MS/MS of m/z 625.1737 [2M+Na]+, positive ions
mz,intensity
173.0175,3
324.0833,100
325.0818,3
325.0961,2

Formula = C14H14F3NO3
Smiles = O=C(O)C1CCCN(C(=O)c2ccc(C(F)(F)F)cc2)C1
Instrument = Bruker timsTOF Pro 2
Collision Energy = 40 eV
Ccs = 238.1
